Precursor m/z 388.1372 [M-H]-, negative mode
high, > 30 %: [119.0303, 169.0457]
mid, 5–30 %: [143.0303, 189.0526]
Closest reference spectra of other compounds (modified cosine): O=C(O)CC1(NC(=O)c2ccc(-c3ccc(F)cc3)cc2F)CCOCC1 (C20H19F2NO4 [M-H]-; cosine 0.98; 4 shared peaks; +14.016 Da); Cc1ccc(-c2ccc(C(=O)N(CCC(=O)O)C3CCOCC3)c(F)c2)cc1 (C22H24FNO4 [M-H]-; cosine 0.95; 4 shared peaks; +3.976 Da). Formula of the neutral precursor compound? C21H21F2NO4. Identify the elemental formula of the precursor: C21H20F2NO4-. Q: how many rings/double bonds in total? 11. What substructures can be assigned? carboxylic acid; amide; benzene ring; aryl fluoride. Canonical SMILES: O=C(O)CCN(C(=O)c1ccc(-c2ccc(F)cc2)cc1F)C1CCOCC1. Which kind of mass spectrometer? Bruker timsTOF Pro 2. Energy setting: 60 eV. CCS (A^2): 199.5.
